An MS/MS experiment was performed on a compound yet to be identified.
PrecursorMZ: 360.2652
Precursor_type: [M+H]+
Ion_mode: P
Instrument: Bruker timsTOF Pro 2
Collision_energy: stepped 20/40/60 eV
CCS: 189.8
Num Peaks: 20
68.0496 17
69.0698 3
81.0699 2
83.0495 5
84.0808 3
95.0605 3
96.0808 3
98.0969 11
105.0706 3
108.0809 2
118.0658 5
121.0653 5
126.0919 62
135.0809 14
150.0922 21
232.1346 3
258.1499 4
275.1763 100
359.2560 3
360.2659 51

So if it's [M+H]+, the molecule itself is 360.2652 - 1.0073 = 359.2579 Da.
Within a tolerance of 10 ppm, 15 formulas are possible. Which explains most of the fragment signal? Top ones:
C14H33N9S -0.1 ppm, 57%
C18H34FN3O3 -1.4 ppm, 41%
C21H33N3O2 +1.8 ppm, 99%
C16H34ClN7 +4.2 ppm, 72%
C14H30FN9O +6.1 ppm, 97%
Since C21H33N3O2 explains more fragment intensity than any rival, it was chosen (+1.8 ppm, RDBE 7).
MS2 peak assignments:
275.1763 C16H23N2O2+, loss of piperidine (C5H11N)
150.0922 C9H12NO+, loss of C12H22N2O
135.0809 C9H11O+, loss of C12H23N3O
126.0919 C7H12NO+, loss of C14H22N2O
121.0653 C8H9O+, loss of C13H25N3O
118.0658 C8H8N+, loss of C13H26N2O2
98.0969 C6H12N+, loss of C15H22N2O2
83.0495 C5H7O+, loss of C16H27N3O
68.0496 C4H6N+, loss of C17H28N2O2
With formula C21H33N3O2, the structure that explains the spectrum is N1CCC(C(C)C(=O)NCC(c2ccccc2OC)N2CCCCC2)C1.
